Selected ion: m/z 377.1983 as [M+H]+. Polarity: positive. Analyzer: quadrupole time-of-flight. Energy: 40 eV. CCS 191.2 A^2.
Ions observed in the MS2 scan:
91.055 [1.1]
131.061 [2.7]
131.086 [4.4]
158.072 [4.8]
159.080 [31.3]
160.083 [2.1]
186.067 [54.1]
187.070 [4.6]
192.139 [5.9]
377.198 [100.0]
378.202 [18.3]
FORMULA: C22H24N4O2
NAME: 1-[2-(2-phenylethyl)morpholin-4-yl]-2-[4-(4H-1,2,4-triazol-4-yl)phenyl]ethan-1-one
SMILES: O=C(Cc1ccc(-n2cnnc2)cc1)N1CCOC(CCc2ccccc2)C1
